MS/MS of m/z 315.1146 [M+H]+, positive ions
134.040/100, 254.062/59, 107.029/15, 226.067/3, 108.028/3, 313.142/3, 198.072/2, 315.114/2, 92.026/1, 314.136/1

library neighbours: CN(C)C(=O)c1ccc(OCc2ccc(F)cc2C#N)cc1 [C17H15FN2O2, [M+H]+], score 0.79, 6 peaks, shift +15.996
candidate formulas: C11H23ClN2O4S (+2.0 ppm), C17H15FN2O3 (+2.1 ppm), C12H24ClO5P (+7.4 ppm); 53 CHNOPSFCl formulas within 10 ppm
formula: C17H15FN2O3
fragments: 254.062 C15H9FNO2+; 134.040 C8H5FN+; 107.029 C7H4F+
smiles: N#Cc1cc(F)ccc1COc1ccc(C(=O)NCCO)cc1
instrument: Bruker timsTOF Pro 2
collision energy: stepped 20/40/60 eV
ccs: 180.3
